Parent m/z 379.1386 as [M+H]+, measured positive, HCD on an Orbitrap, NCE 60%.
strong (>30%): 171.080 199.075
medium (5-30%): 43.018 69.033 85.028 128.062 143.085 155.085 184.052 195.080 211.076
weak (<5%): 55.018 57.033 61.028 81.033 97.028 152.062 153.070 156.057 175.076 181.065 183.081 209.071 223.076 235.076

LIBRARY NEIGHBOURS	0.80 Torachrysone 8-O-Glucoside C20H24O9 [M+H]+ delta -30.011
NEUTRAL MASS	378.1315
CANDIDATE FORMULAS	C19H22O8 (-0.4 ppm), C19H21F2N2O2P (+1.2 ppm), C10H24F2N6O3S2 (-1.6 ppm); 64 CHNOPSFCl formulas within 5 ppm
FORMULA	C19H22O8
CLASS	Organic oxygen compounds > Organooxygen compounds > Carbohydrates and carbohydrate conjugates
SMILES	C1(Oc2c(C(C)=O)c(C)cc3cccc(O)c23)OC(CO)C(O)C(O)C1O
